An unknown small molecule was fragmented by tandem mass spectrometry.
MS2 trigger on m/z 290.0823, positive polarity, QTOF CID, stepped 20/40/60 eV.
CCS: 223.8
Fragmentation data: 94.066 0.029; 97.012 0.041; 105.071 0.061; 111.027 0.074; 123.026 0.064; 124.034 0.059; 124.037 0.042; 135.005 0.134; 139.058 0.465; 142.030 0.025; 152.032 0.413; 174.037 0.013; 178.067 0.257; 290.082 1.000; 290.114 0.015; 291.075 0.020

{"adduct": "[M+Na]+", "precursor_ion": "C13H17NNaO3S+", "fragments": "178.067 C8H13NNaS+; 152.032 C5H7NNaO3+; 139.058 C8H11S+", "formula": "C13H17NO3S", "rdbe": "6", "groups": "carboxylic acid; amide; thiophene", "smiles": "C(=O)(O)C1CC1C(=O)NC(C)c1cc(C)sc1C"}
